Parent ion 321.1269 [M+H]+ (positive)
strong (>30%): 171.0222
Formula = C16H20N2O3S
Smiles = CCCOc1ccc(Cc2c(O)nc(SC)[nH]c2=O)cc1C
Instrument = Orbitrap ID-X
Collision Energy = NCE 20
